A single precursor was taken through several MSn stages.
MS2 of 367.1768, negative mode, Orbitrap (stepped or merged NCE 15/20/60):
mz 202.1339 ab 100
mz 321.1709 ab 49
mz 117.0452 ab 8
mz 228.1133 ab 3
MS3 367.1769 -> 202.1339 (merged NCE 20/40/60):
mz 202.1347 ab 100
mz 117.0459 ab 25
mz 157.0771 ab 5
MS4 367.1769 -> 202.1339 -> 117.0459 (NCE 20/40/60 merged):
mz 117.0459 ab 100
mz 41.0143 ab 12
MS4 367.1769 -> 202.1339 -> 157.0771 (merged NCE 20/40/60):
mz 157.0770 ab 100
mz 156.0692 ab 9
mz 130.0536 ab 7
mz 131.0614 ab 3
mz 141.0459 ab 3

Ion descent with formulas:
C20H23N4O3- -(C8H7NO3)-> C12H16N3- -(C5H11N)-> C7H5N2-
C20H23N4O3- -(C8H7NO3)-> C12H16N3- -(C2H7N)-> C10H9N2-
- What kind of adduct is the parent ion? [M+HCOO]-
- Suggest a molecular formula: C19H22N4O
- Inferred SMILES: CCC(C)C(NC(=O)Nc1ccccc1)c1nc2ccccc2[nH]1
